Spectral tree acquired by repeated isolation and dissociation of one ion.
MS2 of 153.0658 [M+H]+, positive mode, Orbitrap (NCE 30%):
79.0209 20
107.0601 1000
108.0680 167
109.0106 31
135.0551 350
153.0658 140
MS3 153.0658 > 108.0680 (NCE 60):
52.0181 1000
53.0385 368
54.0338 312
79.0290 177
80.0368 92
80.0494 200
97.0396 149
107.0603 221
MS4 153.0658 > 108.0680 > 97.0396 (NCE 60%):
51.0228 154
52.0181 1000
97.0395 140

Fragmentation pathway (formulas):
C7H9N2O2+ -(CHO2)-> C6H8N2+
{"formula": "C7H8N2O2", "smiles": "O=C(O)CCc1cnccn1", "name": "3-(Pyrazin-2-yl)propanoic acid"}
